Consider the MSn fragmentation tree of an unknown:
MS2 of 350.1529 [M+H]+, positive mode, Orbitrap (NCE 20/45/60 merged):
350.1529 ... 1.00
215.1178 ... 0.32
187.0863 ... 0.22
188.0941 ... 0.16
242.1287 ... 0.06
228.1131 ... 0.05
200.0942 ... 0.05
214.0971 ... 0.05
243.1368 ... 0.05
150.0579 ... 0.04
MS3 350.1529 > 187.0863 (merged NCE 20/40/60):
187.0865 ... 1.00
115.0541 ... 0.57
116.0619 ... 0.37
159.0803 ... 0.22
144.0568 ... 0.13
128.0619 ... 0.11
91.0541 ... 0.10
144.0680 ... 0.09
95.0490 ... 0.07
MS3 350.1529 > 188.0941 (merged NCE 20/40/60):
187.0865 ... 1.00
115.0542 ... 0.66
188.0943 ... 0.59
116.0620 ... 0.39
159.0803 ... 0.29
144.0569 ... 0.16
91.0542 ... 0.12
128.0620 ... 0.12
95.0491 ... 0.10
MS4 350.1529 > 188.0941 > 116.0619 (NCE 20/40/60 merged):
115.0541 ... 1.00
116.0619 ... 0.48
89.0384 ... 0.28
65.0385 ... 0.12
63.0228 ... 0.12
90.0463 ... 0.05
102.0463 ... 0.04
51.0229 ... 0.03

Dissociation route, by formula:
C17H24N3O3S+ -(C6H13NO2S)-> C11H11N2O+
C17H24N3O3S+ -(C6H12NO2S)-> C11H12N2O+
Question: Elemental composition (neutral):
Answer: C17H23N3O3S
Question: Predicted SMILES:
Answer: CCCS(=O)(=O)N1CCCn2nc(-c3cccc(OC)c3)cc2C1
Question: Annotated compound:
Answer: 2-(3-METHOXYPHENYL)-5-(PROPANE-1-SULFONYL)-4H,5H,6H,7H,8H-PYRAZOLO[1,5-A][1,4]DIAZEPINE
